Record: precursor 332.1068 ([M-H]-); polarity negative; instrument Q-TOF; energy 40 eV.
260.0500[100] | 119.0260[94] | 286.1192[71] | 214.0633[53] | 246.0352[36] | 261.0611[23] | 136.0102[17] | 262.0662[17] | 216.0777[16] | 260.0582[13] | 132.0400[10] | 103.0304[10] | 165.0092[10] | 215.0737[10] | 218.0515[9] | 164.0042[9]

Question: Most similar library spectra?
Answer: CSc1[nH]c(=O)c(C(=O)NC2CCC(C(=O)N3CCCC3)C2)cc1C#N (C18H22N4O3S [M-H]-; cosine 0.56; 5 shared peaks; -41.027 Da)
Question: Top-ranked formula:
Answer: C16H19N3O3S
Question: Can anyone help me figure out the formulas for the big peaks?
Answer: 286.1192 C15H16N3O3-; 262.0662 C12H12N3O2S-; 260.0500 C12H10N3O2S-; 246.0352 C11H8N3O2S-; 216.0777 C11H10N3O2-; 136.0102 C6H4N2S-; 119.0260 C6H3N2O-; 103.0304 C6H3N2-
Question: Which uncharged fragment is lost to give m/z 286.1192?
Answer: CH2S
Question: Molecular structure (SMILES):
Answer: C12OCCC1C(NC(=O)c1cc(C#N)c(SC)[nH]c1=O)C2(C)C
